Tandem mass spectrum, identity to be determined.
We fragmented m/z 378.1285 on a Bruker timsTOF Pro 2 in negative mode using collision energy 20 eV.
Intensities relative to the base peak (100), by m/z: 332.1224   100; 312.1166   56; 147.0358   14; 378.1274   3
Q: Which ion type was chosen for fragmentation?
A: [M+HCOO]-
Q: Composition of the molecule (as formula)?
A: C14H18F3N3O3
Q: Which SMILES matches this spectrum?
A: c1ccc(CNC(=O)N2CCCC(O)C2)c(OCC(F)(F)F)n1
